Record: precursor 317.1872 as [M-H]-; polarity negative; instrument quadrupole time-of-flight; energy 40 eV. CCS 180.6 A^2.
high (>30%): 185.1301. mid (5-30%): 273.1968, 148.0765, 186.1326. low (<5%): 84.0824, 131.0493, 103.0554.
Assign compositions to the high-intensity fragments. 273.1968 C17H25N2O-; 185.1301 C9H17N2O2-; 148.0765 C9H10NO-; 131.0493 C9H7O-; 84.0824 C5H10N-. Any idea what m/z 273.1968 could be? C17H25N2O-. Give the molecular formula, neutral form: C18H26N2O3. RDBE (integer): 7. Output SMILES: CCC(C(=O)O)N1CCCN(C(=O)CCc2ccccc2)CC1.
